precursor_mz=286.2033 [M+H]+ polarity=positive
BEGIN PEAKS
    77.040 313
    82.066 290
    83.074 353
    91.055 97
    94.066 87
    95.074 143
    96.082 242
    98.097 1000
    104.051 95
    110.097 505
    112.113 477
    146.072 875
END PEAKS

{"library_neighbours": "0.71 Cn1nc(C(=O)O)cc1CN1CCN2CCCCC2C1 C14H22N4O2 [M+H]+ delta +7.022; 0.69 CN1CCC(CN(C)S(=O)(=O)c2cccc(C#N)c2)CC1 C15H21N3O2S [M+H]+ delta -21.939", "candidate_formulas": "C16H23N5 (+2.4 ppm), C15H28ClN3 (-4.0 ppm), C15H27NO4 (+7.1 ppm); 6 CHNOPSFCl formulas within 10 ppm", "formula": "C16H23N5", "diagnostic_ions": "77.040 = phenyl", "rdbe": "8", "smiles": "CC1CCNCCC1NCc1nncn1-c1ccccc1", "instrument": "Bruker timsTOF Pro 2", "collision_energy": "60 eV", "ccs": "171.3"}
